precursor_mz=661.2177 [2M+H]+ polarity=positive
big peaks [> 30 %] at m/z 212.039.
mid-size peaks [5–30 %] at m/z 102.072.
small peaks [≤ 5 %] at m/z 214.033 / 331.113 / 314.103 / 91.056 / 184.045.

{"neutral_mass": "330.1050", "formula": "C14H19FN2O4S", "precursor_ion": "C28H39F2N4O8S2+", "fragments": "331.113 C14H20FN2O4S+; 102.072 C5H9FN+", "name": "3-[(2S,4S)-4-fluoro-2-(hydroxymethyl)pyrrolidine-1-carbonyl]-4,5-dimethylbenzene-1-sulfonamide", "smiles": "Cc1c(C)cc(S(N)(=O)=O)cc1C(=O)N1CC(F)CC1CO", "instrument": "Bruker timsTOF Pro 2", "collision_energy": "60 eV", "ccs": "234.0"}
